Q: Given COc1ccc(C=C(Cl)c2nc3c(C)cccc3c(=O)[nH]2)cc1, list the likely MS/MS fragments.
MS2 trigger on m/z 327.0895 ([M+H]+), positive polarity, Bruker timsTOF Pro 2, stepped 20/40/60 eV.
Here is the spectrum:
# Dominant
327.0900
# Intermediate
104.0496, 159.0554, 247.0868, 248.0948, 276.0901, 277.0971, 291.1133, 311.0578
# Minor
77.0390, 91.0542, 105.0570, 134.0608, 144.0441, 204.0803, 205.0799, 219.0927, 233.0719, 275.0825
